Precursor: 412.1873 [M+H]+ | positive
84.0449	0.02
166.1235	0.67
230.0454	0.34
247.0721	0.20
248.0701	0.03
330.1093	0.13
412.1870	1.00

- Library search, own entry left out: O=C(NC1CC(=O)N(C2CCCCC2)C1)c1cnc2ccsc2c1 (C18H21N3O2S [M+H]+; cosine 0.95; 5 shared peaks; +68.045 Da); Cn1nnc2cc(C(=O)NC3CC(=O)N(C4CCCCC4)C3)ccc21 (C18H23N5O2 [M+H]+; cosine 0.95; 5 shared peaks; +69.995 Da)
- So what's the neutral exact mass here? 411.1794
- What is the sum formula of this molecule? C22H25N3O5
- Annotated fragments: 247.0721 C12H11N2O4+, 230.0454 C12H8NO4+, 166.1235 C10H16NO+
- Inferred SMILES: O=C(NC1CC(=O)N(C2CCCCC2)C1)c1ncoc1-c1ccc2c(c1)OCCO2
- MS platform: Bruker timsTOF Pro 2
- CE: 20 eV
- Collision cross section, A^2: 201.1
